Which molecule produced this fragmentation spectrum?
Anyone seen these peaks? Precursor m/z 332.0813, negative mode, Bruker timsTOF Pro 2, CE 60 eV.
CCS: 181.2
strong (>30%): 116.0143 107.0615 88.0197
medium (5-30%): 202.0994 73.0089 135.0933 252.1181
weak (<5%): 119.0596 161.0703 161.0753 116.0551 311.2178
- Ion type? [M-H]-
- Mass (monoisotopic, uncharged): 333.0880
- Calculated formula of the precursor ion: C16H15ClN3O3-
- Write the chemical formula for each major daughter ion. 116.0143 C7H2NO-; 88.0197 C6H2N-; 73.0089 C6H-
- Fragment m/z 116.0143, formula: C7H2NO-
- Going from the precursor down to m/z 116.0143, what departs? C9H13ClN2O2
- Formula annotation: C16H16ClN3O3
- From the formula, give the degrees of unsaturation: 10
- Detected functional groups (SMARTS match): carboxylic acid; amide; benzene ring; pyrimidine; aryl chloride
- Molecular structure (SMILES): Cc1ncc(C(=O)Nc2ccc(Cl)c(C(=O)O)c2)c(C(C)C)n1
